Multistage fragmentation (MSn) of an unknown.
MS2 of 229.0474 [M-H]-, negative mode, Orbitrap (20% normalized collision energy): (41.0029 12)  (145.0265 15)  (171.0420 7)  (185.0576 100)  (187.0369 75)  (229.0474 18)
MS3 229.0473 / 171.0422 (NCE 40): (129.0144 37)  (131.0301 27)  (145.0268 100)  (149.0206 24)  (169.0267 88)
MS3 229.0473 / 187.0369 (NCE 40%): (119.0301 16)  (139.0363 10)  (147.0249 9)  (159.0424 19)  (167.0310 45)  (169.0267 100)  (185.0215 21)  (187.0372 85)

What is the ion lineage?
C11H8F3O2-, minus C2H2O2 gives C9H6F3-
C11H8F3O2-, minus C2H2O gives C9H6F3O-
{"formula": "C11H9F3O2", "smiles": "O=C(O)C1(c2cccc(C(F)(F)F)c2)CC1"}
